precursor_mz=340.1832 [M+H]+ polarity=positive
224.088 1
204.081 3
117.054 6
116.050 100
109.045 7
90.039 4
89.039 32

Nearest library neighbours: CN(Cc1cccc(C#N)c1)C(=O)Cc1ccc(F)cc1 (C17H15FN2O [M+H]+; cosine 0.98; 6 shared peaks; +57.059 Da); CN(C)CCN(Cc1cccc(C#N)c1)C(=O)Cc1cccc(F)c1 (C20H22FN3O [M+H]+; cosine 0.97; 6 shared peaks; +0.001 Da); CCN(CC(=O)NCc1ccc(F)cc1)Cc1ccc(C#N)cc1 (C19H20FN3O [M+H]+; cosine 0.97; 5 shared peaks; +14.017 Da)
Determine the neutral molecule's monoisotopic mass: 339.1747
So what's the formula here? C20H22FN3O
Any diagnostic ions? 109.045 = fluorobenzyl
Resolved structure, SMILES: CN(C)CCN(Cc1cccc(C#N)c1)C(=O)Cc1ccc(F)cc1
Instrument: Bruker timsTOF Pro 2
CE: 60 eV
Collision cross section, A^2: 182.1
